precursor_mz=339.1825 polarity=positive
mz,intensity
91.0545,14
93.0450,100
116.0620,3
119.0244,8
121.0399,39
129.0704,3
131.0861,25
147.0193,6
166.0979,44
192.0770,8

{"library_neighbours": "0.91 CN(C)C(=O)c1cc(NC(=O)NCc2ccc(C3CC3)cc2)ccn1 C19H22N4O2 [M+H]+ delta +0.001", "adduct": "[M+H]+", "neutral_mass": "338.1743", "formula": "C19H22N4O2", "precursor_ion": "C19H23N4O2+", "fragments": "166.0979 C8H12N3O+; 121.0399 C6H5N2O+; 93.0450 C5H5N2+", "groups": "amide; urea; benzene ring; pyridine", "smiles": "CN(C)C(=O)c1cc(NC(=O)NC(c2ccccc2)C2CC2)ccn1", "name": "4-({[cyclopropyl(phenyl)methyl]carbamoyl}amino)-N,N-dimethylpyridine-2-carboxamide", "instrument": "Bruker timsTOF Pro 2", "collision_energy": "40 eV", "ccs": "185.7"}
